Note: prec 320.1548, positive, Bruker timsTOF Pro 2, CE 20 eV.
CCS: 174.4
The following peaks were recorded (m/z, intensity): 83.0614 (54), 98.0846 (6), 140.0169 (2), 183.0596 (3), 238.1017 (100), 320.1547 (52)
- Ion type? [M+H]+
- Neutral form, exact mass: 319.1467
- Assign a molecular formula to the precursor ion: C15H22N5OS+
- Loss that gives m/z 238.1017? C4H6N2
- Elemental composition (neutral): C15H21N5OS
- Hydrogen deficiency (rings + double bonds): 8
- Structure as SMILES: CCc1ncc(C(=O)N2CCN(C)C(c3nccn3C)C2)s1
